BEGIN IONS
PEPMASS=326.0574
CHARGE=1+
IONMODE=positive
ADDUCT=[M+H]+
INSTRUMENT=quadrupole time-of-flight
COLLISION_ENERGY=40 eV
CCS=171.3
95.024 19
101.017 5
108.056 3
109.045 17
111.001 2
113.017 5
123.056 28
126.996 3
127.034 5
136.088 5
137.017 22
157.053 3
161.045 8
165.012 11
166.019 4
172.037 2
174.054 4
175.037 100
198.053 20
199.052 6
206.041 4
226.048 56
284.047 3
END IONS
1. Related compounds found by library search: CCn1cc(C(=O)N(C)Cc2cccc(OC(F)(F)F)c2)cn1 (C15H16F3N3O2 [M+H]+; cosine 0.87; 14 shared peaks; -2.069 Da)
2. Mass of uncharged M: 325.0497
3. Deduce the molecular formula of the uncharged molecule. C14H10F3N3OS
4. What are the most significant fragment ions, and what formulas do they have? 174.054 C8H7F3N+; 165.012 C7H5N2OS+; 137.017 C6H5N2S+; 109.045 C7H6F+
5. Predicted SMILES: O=c1cc(CNc2ccc(C(F)(F)F)cc2)nc2sccn12
